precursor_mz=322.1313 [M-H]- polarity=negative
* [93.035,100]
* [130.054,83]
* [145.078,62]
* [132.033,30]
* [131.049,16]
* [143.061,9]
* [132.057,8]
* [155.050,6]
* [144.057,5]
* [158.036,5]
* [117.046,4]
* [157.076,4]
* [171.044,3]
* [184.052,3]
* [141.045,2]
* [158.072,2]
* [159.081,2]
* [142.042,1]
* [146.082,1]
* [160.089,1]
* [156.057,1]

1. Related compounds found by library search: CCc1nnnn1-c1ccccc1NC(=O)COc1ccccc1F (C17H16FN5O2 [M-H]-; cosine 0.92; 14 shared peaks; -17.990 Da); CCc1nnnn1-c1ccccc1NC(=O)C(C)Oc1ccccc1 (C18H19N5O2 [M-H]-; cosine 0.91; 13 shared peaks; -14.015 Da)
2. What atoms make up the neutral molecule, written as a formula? C17H17N5O2
3. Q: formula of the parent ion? C17H16N5O2-
4. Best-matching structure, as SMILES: CCc1nnnn1-c1ccccc1NC(=O)COc1ccccc1
5. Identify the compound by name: N-[2-(5-ethyl-1H-1,2,3,4-tetrazol-1-yl)phenyl]-2-phenoxyacetamide
6. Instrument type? Bruker timsTOF Pro 2
7. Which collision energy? 60 eV
8. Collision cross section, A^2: 175.1
